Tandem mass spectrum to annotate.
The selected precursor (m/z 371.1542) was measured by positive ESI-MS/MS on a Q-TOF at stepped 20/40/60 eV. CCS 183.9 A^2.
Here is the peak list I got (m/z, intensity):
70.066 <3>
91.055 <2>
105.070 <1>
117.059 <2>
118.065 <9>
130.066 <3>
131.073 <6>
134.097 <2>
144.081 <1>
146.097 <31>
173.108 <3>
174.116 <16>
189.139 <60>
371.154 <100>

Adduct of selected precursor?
[M+H]+
Peak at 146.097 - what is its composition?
C10H12N+
The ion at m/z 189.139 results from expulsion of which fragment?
C7H6N2O2S
Deduce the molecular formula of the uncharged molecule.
C19H22N4O2S
Ring/double-bond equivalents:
11
Annotated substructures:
tertiary amine; aniline nitrogen; sulfonamide; benzene ring; piperazine
Compound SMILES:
Cc1ccccc1N1CCN(CC2=NS(=O)(=O)c3ccccc3N2)CC1
